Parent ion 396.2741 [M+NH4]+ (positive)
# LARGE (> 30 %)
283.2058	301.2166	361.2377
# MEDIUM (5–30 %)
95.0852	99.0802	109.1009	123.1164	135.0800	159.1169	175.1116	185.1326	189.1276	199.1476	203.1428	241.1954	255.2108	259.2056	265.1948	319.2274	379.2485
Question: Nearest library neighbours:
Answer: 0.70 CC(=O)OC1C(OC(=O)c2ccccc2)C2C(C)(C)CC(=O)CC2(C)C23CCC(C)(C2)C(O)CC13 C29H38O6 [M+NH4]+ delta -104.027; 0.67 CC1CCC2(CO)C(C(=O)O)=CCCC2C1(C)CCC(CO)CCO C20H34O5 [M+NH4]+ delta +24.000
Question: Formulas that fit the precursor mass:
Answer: C16H27FN10 (-0.4 ppm), C22H34O5 (-0.9 ppm), C16H35N4O4P (+1.8 ppm), C15H34N6O3S (-2.7 ppm); 14 CHNOPSFCl formulas within 5 ppm
Question: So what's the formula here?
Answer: C22H34O5
Question: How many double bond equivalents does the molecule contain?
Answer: 6
Question: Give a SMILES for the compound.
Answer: CC(=O)OCC1=CC(=O)CC2C1(C)CCC(C)C2(C)CCC(C)CC(=O)O
Question: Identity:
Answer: 5-[5-(acetyloxymethyl)-1,2,4a-trimethyl-7-oxo-3,4,8,8a-tetrahydro-2H-naphthalen-1-yl]-3-methylpentanoic acid
Question: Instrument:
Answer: Orbitrap ID-X
Question: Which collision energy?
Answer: NCE 30%
